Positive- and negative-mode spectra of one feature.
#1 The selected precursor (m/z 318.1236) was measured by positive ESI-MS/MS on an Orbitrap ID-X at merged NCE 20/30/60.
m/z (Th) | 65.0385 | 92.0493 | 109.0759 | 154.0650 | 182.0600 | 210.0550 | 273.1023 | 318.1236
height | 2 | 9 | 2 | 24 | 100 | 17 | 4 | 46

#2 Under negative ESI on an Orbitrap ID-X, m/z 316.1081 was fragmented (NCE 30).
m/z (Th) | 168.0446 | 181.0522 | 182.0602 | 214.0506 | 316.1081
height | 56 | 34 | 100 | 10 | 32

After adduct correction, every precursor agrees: 317.1163 from 318.1236 as [M+H]+; 317.1154 from 316.1081 as [M-H]-.
formula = C19H15N3O2
fragments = from the [M+H]+ precursor, 273.1023 C18H13N2O+; 210.0550 C13H8NO2+; 182.0600 C12H8NO+; 154.0650 C11H8N+; 92.0493 C6H6N+
smiles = O=C(CN1C(=O)c2cccc3cccc1c23)NCc1cccnc1
